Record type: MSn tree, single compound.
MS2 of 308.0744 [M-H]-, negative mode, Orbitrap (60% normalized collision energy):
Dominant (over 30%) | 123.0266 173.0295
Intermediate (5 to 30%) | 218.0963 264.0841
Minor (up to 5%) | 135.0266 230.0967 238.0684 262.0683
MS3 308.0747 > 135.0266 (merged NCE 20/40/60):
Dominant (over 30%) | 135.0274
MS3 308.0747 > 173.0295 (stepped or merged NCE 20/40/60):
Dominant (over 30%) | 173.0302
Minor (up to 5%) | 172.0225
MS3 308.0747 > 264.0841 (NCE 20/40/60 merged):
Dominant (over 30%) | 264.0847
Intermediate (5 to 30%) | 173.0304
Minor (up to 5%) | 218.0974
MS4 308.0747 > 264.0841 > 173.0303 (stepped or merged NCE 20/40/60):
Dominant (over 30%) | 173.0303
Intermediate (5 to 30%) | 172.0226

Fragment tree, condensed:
C18H14NO2S- -(C10H7NO2)-> C8H7S-
C18H14NO2S- -(C8H7O2)-> C10H7NS-
C18H14NO2S- -(CO2)-> C17H14NS- -(C7H7)-> C10H7NS-
FORMULA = C18H15NO2S
SMILES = C(=O)(O)c1cc2ccccc2nc1CSc1ccc(C)cc1
